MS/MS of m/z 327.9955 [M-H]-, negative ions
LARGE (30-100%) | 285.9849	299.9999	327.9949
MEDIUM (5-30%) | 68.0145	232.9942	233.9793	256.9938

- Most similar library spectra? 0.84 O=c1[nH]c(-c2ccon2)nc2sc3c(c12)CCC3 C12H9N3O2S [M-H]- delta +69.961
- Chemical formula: C15H8ClN3O2S
- Major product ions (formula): 299.9999 C14H7ClN3OS-, 232.9942 C11H6ClN2S-, 68.0145 C3H2NO-
- What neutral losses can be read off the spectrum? CO (carbon monoxide) to 299.9999
- What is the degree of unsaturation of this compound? 13
- Compound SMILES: o1ccc(-c2nc3cc(-c4ccccc4Cl)sc3c(=O)[nH]2)n1
- Instrument: Bruker timsTOF Pro 2
- Energy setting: 20/40/60 eV combined
- Collision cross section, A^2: 262.2
